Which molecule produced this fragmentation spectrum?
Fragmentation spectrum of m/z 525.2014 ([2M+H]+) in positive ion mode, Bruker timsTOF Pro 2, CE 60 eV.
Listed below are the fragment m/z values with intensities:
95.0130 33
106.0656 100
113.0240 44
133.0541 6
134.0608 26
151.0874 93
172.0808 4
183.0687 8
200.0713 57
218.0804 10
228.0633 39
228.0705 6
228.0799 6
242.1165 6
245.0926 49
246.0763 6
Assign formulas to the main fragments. 200.0713 C12H10NO2+, 151.0874 C8H11N2O+, 106.0656 C7H8N+
m/z 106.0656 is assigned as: C7H8N+
Q: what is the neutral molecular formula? C13H14N2O4
Functional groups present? carboxylic acid; amide; benzene ring
Propose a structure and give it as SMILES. NC(=O)Cc1ccc(NC(=O)C2(C(=O)O)CC2)cc1
